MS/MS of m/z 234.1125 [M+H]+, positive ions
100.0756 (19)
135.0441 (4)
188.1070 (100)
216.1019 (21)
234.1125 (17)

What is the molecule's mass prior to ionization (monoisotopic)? 233.1052
What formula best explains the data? C13H15NO3
Best-matching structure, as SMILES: O=C(O)C(c1ccccc1)N1CCCCC1=O
Instrument: Orbitrap ID-X
Energy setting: 15% (normalized)
